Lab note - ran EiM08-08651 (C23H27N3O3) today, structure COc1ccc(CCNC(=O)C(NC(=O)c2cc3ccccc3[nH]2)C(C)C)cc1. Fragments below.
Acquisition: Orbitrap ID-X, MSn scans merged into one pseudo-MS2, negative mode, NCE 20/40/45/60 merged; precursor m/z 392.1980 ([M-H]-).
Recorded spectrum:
big peaks [above 30% of base peak] at m/z 116.050 / 141.066 / 232.084 / 392.196.
mid-size peaks [5-30%] at m/z 41.998 / 97.004 / 111.019 / 141.045 / 159.055 / 198.042 / 240.112 / 293.128.
